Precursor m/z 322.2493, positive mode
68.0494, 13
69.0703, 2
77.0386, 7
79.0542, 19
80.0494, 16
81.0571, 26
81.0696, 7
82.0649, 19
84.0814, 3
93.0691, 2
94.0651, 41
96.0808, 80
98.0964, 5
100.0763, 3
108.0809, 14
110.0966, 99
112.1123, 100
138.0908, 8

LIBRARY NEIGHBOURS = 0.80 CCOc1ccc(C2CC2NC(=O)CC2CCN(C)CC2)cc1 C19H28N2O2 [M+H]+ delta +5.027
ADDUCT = [M+H]+
FORMULA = C18H31N3O2
FRAGMENTS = 112.1123 C7H14N+, 110.0966 C7H12N+, 96.0808 C6H10N+
SMILES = CC(C)(C)c1cnc(CN2CCC(CN3CCOCC3)CC2)o1
INSTRUMENT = Bruker timsTOF Pro 2
COLLISION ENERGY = 60 eV
CCS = 181.2
